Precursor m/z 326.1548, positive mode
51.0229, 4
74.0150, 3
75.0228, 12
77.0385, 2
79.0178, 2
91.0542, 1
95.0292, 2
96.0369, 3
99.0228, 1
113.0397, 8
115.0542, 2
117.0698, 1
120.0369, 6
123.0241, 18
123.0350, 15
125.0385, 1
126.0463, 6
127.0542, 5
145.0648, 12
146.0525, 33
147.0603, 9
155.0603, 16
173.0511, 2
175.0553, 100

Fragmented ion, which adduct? [M+H]+
Top-ranked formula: C20H20FNO2
What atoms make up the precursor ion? C20H21FNO2+
What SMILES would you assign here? CC(NCc1ccc(-c2ccc(F)cc2)o1)C(O)c1ccccc1
MS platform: Orbitrap ID-X, MSn scans merged into one pseudo-MS2
Collision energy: stepped or merged NCE 15/20/40/60
